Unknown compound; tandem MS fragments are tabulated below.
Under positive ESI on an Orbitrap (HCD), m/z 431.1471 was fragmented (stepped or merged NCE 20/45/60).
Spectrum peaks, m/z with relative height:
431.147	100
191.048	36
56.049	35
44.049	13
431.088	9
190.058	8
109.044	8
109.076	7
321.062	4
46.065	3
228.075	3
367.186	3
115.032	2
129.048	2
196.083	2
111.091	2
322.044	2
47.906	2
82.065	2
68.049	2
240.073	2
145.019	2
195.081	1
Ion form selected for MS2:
[M+H]+
What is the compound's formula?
C17H21F3N6O2S
Any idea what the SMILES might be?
CCn1cc(S(=O)(=O)N2CC3CN(c4nccc(C(F)(F)F)n4)CC3C2)nc1C
